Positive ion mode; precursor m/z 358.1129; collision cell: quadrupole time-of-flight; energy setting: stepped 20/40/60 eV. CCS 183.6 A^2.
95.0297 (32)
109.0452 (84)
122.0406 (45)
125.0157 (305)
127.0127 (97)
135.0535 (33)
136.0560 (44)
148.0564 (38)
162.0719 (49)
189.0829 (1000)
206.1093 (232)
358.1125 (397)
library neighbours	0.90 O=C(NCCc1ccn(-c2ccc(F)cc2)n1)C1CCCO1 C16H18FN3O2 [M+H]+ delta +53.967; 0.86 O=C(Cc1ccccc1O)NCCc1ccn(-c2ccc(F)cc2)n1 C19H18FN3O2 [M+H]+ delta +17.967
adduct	[M+H]+
formula	C19H17ClFN3O
fragments	206.1093 C11H13FN3+; 189.0829 C11H10FN2+; 125.0157 C7H6Cl+
smiles	O=C(Cc1ccc(Cl)cc1)NCCc1ccn(-c2ccc(F)cc2)n1
